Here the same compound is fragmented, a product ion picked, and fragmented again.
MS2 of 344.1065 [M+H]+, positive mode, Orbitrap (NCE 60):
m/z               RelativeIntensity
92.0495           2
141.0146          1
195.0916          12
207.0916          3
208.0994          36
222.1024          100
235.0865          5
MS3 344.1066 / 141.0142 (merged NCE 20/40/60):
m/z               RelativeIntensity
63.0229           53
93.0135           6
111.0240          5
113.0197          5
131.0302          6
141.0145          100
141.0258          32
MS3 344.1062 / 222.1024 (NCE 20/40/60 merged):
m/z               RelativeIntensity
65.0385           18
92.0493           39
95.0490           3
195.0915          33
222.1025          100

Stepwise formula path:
C17H18N3O3S+, minus C3H6O3S gives C14H12N3+
Elemental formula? C17H17N3O3S
Propose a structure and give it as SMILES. CS(=O)(=O)CC(=O)NCc1ccc(-n2cnc3ccccc32)cc1
